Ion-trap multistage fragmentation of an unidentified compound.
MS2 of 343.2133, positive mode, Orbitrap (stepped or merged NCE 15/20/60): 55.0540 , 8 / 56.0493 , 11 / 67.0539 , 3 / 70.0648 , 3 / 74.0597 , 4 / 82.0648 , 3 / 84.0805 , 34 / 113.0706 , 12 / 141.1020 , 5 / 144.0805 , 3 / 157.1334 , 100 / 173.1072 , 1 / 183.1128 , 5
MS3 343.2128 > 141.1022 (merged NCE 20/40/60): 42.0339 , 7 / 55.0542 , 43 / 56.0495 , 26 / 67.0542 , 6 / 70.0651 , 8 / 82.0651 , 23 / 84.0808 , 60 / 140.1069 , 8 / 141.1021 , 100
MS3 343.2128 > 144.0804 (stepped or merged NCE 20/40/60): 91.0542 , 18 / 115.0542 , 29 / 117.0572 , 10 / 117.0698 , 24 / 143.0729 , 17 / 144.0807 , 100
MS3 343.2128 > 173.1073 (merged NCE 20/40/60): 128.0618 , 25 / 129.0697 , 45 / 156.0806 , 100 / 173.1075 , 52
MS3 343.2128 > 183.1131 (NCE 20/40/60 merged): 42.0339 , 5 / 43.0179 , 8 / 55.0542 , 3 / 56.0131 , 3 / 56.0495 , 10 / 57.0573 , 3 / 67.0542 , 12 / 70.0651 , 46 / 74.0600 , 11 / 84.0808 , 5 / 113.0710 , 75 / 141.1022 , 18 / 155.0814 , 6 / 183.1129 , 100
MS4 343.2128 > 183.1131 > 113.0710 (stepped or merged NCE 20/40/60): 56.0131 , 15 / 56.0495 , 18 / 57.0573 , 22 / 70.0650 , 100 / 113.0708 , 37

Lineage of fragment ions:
C19H27N4O2+ -(C12H14N2O)-> C7H13N2O+
C19H27N4O2+ -(C9H17N3O2)-> C10H10N+
C19H27N4O2+ -(C10H12N2)-> C9H15N2O2+ -(C4H6O)-> C5H9N2O+
What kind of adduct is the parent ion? [M+H]+. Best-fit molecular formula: C19H26N4O2. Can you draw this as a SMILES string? CC(=O)N(C)C1CCN(C(=O)NCCc2cccc3[nH]ccc23)CC1.
